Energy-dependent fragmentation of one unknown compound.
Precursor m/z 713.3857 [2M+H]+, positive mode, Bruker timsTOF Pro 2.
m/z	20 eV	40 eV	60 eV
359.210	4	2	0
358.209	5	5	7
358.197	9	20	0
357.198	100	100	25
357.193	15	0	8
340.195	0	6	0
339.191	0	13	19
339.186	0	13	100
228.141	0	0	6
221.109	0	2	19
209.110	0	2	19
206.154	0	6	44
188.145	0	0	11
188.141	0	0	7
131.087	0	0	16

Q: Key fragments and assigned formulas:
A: 339.186 C21H24FN2O+, 221.109 C12H14FN2O+, 206.154 C13H20NO+
Q: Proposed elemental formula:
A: C21H25FN2O2
Q: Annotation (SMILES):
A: CN(CC(O)CCc1ccccc1)C1CCN(c2ccccc2F)C1=O
